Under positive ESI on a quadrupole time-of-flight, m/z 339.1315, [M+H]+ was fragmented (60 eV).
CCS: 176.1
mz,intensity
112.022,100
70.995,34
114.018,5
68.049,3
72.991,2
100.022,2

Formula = C15H22N4OS2
Precursor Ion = C15H23N4OS2+
Smiles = Cc1ncc(CN2CCN(Cc3cnc(C)s3)CC(O)C2)s1
